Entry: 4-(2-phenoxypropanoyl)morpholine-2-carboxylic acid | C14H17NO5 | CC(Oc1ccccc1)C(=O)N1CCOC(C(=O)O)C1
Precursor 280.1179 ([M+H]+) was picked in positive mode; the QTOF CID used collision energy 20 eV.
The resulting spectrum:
# Ion m/z	intensity
77.0399	23
86.0612	134
93.0704	38
121.0657	1000
130.0503	42
132.0660	265
140.0713	174
158.0820	181
186.0765	125
187.0843	79
234.1137	136
280.1186	312
